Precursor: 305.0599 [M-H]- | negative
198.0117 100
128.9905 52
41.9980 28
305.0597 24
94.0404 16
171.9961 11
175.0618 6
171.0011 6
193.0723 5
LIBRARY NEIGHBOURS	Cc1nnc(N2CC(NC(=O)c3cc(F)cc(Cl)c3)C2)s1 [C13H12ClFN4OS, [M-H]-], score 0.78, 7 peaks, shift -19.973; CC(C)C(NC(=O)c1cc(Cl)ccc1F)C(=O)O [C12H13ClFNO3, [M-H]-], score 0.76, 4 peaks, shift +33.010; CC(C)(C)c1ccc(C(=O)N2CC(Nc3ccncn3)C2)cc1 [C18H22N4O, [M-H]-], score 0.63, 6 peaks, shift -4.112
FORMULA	C14H12ClFN4O
FRAGMENTS	175.0618 C8H7N4O-, 128.9905 C6H3ClF-, 94.0404 C4H4N3-, 41.9980 CNO-
SMILES	O=C(NC1CN(c2cnccn2)C1)c1cc(F)cc(Cl)c1
INSTRUMENT	Orbitrap ID-X
COLLISION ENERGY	30% (normalized)
